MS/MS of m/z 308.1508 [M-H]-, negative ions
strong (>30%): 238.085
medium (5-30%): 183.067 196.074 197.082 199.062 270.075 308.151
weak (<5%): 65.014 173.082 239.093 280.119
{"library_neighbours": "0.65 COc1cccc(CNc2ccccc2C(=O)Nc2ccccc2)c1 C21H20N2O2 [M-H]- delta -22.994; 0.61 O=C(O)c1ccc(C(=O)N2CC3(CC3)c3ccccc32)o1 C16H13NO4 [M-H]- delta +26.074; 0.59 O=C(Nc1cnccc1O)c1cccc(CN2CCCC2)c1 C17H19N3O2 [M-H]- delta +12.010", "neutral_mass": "309.1590", "formula": "C17H19N5O", "fragments": "238.085 C13H10N4O-; 196.074 C11H8N4-; 183.067 C10H7N4-", "smiles": "Cc1cccc(-c2nc3nc(CN4CCCC4)cc(=O)n3[nH]2)c1", "name": "2-(3-METHYLPHENYL)-5-[(PYRROLIDIN-1-YL)METHYL]-4H,7H-[1,2,4]TRIAZOLO[1,5-A]PYRIMIDIN-7-ONE", "instrument": "Orbitrap ID-X", "collision_energy": "NCE 60%"}
